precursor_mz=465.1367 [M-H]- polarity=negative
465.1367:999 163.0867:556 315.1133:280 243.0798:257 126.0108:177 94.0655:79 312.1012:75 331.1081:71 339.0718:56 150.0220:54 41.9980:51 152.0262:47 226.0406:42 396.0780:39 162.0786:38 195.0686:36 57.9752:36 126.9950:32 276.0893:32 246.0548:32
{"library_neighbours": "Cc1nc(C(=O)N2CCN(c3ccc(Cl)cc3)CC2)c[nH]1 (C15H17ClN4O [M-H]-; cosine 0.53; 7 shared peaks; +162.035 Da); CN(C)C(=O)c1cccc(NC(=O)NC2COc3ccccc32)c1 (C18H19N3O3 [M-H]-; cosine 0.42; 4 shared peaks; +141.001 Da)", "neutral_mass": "466.1442", "formula": "C21H27ClN4O4S", "rdbe": "10", "smiles": "Cc1[nH]c(C(=O)N2CCN(c3cccc(Cl)c3)CC2)c(C)c1S(=O)(=O)N1CCOCC1", "name": "4-({5-[4-(3-CHLOROPHENYL)PIPERAZINE-1-CARBONYL]-2,4-DIMETHYL-1H-PYRROL-3-YL}SULFONYL)MORPHOLINE", "instrument": "Orbitrap ID-X", "collision_energy": "stepped or merged NCE 20/60"}
